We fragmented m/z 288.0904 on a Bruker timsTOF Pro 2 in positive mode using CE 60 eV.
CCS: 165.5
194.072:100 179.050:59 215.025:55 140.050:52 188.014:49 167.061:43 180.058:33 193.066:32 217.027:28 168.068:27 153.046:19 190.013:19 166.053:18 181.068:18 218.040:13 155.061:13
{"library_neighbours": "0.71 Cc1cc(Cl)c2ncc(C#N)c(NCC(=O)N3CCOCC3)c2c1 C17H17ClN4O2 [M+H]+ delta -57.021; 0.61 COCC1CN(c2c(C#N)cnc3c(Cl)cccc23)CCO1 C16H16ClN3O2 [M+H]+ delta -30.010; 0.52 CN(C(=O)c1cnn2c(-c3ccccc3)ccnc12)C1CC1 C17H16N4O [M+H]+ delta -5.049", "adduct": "[M+H]+", "neutral_mass": "287.0825", "candidate_formulas": "C15H14ClN3O (+2.0 ppm), C14H19Cl2NO (-4.3 ppm), C8H10F5N5O (+9.0 ppm), C10H11F6N3 (-9.0 ppm), C12H18ClN3OS (-9.7 ppm); 36 CHNOPSFCl formulas within 10 ppm", "formula": "C15H14ClN3O", "groups": "alcohol, nitrile, benzene ring, pyridine, aryl chloride", "smiles": "Cc1cc(Cl)c2ncc(C#N)c(N3CC(CO)C3)c2c1"}
